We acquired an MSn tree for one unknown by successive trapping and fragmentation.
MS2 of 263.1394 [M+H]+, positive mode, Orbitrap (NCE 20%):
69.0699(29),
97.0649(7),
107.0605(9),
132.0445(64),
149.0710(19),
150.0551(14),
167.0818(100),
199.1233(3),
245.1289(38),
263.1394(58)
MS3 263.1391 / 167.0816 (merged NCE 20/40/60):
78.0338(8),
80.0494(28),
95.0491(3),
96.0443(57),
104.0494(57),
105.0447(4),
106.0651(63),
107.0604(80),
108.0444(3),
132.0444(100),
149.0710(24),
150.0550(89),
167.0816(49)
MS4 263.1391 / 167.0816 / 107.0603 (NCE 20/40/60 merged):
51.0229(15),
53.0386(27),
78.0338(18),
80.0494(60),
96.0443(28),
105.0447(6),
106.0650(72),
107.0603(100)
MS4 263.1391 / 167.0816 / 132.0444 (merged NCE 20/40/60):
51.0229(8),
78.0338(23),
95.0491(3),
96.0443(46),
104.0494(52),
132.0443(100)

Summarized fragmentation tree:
C14H19N2O3+, minus C6H8O gives C8H11N2O2+, minus C2H4O2 gives C6H7N2+
C14H19N2O3+, minus C6H8O gives C8H11N2O2+, minus H5NO gives C8H6NO+
1. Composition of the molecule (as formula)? C14H18N2O3
2. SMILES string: O=C(O)CC(NC(=O)C1CCCC1)c1ccccn1
